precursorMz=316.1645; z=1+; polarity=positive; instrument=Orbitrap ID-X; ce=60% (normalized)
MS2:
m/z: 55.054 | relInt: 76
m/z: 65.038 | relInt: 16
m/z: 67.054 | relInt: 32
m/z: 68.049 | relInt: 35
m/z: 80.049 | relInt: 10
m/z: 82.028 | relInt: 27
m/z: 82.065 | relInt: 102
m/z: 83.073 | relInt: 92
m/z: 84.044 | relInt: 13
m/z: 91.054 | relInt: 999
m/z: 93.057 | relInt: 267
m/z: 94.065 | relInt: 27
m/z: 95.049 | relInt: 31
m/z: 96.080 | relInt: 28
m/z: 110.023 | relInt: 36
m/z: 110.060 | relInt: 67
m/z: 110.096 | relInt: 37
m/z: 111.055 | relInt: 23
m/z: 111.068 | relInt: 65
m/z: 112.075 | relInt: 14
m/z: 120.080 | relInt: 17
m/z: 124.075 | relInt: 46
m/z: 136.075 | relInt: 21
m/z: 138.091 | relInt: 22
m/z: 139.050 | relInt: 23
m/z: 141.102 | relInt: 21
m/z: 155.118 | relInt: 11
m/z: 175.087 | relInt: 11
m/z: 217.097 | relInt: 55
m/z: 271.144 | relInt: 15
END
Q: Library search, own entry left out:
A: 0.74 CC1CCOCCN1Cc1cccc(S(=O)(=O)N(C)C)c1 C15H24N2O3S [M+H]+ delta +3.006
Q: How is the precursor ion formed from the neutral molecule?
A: [M+H]+
Q: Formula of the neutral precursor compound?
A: C17H21N3O3
Q: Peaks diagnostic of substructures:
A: 91.054 = benzyl/tropylium
Q: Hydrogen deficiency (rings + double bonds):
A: 9
Q: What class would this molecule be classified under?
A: Carboxylic acids and derivatives / Amino acids, peptides, and analogues
Q: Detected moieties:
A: amide, imide, tertiary amine, benzene ring, piperidine
Q: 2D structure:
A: C1(N2CCC(C(N)=O)CC2)CC(=O)N(Cc2ccccc2)C1=O
